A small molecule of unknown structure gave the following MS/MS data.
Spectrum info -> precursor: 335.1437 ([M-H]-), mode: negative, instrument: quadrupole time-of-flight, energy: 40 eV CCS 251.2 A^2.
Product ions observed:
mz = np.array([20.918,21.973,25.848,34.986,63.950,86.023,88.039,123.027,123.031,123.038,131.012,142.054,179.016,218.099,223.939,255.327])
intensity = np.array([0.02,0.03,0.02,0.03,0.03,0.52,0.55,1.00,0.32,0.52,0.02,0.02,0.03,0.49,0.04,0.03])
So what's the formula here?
C17H24N2O3S
Connectivity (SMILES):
CN(CC(=O)O)C1CCCN(C(=O)c2sccc2C2CC2)CC1
